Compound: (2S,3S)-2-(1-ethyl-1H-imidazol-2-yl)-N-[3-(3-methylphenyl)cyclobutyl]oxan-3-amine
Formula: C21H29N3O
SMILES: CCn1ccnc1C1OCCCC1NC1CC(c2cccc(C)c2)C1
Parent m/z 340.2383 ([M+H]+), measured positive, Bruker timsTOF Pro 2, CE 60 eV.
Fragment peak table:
81.0450 562, 82.0527 614, 91.0547 304, 95.0610 133, 105.0705 999, 109.0767 669, 110.0840 393, 111.0914 138, 115.0549 388, 117.0706 278, 123.0560 202, 123.0923 138, 128.0625 232, 129.0704 425, 130.0783 647, 137.0714 139, 145.1020 195, 149.1081 132, 151.0874 256, 179.1186 162
